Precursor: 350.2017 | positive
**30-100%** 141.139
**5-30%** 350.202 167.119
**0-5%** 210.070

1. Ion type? [M+H]+
2. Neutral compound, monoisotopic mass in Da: 349.1936
3. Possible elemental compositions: C17H27N5OS (+2.3 ppm), C14H25F6N3 (-2.4 ppm), C14H25F2N5O3 (+5.4 ppm), C12H27F4N5S (+6.0 ppm); 28 CHNOPSFCl formulas within 10 ppm
4. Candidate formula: C17H27N5OS
5. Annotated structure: CN1C2CCC1CN(C(=O)Nc1nnc(CC3CCCC3)s1)CC2
6. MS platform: Bruker timsTOF Pro 2
7. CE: 20 eV
8. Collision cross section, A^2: 187.4
